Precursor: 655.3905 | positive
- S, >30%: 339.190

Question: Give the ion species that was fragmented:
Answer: [2M+Na]+
Question: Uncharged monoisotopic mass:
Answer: 316.2012
Question: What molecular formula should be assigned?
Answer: C16H24N6O
Question: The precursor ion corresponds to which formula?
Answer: C32H48N12NaO2+
Question: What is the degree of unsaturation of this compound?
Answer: 8
Question: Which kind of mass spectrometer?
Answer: Bruker timsTOF Pro 2
Question: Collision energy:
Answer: stepped 20/40/60 eV
Question: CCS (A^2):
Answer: 255.8
